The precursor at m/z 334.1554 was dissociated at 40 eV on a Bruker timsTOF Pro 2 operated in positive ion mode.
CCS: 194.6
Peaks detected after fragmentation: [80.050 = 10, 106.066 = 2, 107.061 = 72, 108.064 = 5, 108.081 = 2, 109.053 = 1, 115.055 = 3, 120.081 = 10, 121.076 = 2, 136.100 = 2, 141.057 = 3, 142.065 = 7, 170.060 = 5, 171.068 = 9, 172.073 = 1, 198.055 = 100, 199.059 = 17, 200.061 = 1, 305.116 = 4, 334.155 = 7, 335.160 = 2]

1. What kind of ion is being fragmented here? [M+H]+
2. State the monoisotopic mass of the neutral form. 333.1477
3. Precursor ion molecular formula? C20H20N3O2+
4. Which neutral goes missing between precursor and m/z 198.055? C8H12N2
5. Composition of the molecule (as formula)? C20H19N3O2
6. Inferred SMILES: CCC(NC(=O)c1ccc(Oc2cccnc2)cc1)c1ccncc1
